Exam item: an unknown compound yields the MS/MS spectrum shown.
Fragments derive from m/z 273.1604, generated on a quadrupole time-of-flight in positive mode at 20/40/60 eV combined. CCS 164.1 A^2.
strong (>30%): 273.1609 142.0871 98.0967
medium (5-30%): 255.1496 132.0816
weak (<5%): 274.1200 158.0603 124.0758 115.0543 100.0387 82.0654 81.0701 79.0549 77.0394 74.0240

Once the [M+H-NH3]+ adduct is accounted for, M = 273.1604 + 16.0193 = 289.1797 Da.
Of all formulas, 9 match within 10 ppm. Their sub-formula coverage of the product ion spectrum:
C13H24FN3O3 -1.7 ppm, 90%
C16H23N3O2 +2.2 ppm, 99%
C9H20FN9O +7.6 ppm, 97%
Fragment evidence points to C16H23N3O2; deviation +2.2 ppm, 7 rings plus double bonds.
Fragment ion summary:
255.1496 C16H19N2O+, loss of water (H2O)
142.0871 C7H12NO2+, loss of C9H9N
132.0816 C9H10N+, loss of C7H11NO2
98.0967 C6H12N+, loss of C10H9NO2
82.0654 C5H8N+, loss of C11H13NO2
81.0701 C6H9+, loss of C10H12N2O2
79.0549 C6H7+, loss of C10H14N2O2
Matched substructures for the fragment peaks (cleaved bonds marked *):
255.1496 *C1c2ccccc2CC1NC(=O)N1CCC(*)(C)CC1
142.0871 *C(=O)N1CCC(C)(O)CC1
132.0816 *C1Cc2ccccc2C1N
98.0967 *N1CCC(*)(C)CC1
Assigned: N-[(1R,2R)-1-amino-2,3-dihydro-1H-inden-2-yl]-4-hydroxy-4-methylpiperidine-1-carboxamide / C16H23N3O2 / CC1(O)CCN(C(=O)NC2Cc3ccccc3C2N)CC1
